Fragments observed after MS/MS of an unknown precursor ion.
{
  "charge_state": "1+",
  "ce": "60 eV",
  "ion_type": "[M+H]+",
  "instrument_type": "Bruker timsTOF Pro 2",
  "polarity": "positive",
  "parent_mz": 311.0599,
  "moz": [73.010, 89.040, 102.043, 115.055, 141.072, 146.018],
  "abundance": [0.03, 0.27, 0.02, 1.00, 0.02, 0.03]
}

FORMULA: C15H10N4O2S
GROUPS: ester; benzene ring; thiophene; alkyne
SMILES: O=C(OCC#Cc1ccccc1)c1sccc1-n1cnnn1
